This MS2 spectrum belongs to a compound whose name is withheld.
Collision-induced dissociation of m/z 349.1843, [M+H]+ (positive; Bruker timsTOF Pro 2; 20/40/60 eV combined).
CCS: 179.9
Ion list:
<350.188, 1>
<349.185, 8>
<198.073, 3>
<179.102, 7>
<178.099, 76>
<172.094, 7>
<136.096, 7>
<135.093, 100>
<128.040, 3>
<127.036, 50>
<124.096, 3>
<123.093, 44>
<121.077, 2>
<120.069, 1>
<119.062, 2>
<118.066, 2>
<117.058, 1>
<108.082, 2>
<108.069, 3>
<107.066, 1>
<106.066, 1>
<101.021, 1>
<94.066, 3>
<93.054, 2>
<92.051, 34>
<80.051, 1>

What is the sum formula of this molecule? C18H22F2N4O
Which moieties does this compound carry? urea, benzene ring, pyridine, aryl fluoride
Structural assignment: c1cc(F)c(CN(CC)C(=O)NCc2cccnc2N(C)C)c(F)c1
So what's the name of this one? 3-[(2,6-difluorophenyl)methyl]-1-{[2-(dimethylamino)pyridin-3-yl]methyl}-3-ethylurea
